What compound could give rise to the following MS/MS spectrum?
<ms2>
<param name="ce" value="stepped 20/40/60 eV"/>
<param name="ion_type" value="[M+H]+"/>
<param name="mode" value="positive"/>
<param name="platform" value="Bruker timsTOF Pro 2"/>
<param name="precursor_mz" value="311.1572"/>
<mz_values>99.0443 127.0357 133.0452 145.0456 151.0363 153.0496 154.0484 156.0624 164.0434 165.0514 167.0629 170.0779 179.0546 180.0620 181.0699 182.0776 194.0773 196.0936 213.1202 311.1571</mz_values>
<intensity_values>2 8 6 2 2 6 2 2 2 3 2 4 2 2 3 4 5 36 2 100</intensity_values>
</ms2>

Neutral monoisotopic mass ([M+H]+): 311.1572 - 1.0073 = 310.1499 Da
Candidates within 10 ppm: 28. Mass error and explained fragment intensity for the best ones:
C11H26N4O2S2 +0.7 ppm, 71%
C16H20F2N2O2 +2.1 ppm, 88%
C9H17F3N8O +7.0 ppm, 80%
Most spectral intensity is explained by C16H20F2N2O2; it sits at +2.1 ppm with RDBE 7.
Proposed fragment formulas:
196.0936 C11H12F2N+, loss of C5H9NO2
194.0773 C11H10F2N+, loss of C5H11NO2
153.0496 C9H7F2+, loss of C7H14N2O2
133.0452 C9H6F+, loss of C7H15FN2O2
127.0357 C7H5F2+, loss of C9H16N2O2
Parts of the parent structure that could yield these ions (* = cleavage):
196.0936 *C1CCN(C)C1c1ccc(F)c(F)c1
194.0773 *C1CCN(C)C1c1ccc(F)c(F)c1
127.0357 *C(*)c1ccc(F)c(F)c1
The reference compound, C1(c2ccc(F)c(F)c2)C(NC(=O)C2CCOC2)CCN1C, has the formula C16H20F2N2O2.
